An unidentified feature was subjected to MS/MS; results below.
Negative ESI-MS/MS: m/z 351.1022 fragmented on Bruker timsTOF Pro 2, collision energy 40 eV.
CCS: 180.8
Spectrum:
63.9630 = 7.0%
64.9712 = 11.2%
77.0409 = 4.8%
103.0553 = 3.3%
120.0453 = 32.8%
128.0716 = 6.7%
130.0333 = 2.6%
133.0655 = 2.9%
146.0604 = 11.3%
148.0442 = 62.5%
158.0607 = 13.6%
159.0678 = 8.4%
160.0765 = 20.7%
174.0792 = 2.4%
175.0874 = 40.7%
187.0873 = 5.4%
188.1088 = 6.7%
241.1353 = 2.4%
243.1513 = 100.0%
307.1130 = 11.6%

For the [M-H]- case the neutral comes to 351.1022 + 1.0073 = 352.1095 Da.
Exam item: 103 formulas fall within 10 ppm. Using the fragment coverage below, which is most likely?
C8H22ClFN6O4S -0.3 ppm, 84%
C16H20N2O5S +0.5 ppm, 96%
C14H22F2N2O2S2 +1.1 ppm, 92%
C13H21FN2O6S -2.7 ppm, 92%
C17H22ClN2O2P -3.6 ppm, 92%
Fragments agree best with C16H20N2O5S, which has 8 rings plus double bonds and a +0.5 ppm error.
The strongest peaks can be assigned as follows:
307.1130 C15H19N2O3S-, loss of carbon dioxide (CO2)
160.0765 C10H10NO-, loss of C6H9NO4S
158.0607 C10H8NO-, loss of C6H11NO4S
148.0442 C5H10NO2S-, loss of C11H9NO3
146.0604 C9H8NO-, loss of C7H11NO4S
128.0716 C6H10NO2-, loss of C10H9NO3S
120.0453 C7H6NO-, loss of C9H13NO4S
64.9712 HO2S-, loss of C16H18N2O3
63.9630 O2S-, loss of C16H19N2O3
Our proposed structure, C1CCC(C(=O)O)CN1S(=O)(=O)C1CN(C(=O)c2ccccc2)C1, matches the formula C16H20N2O5S.
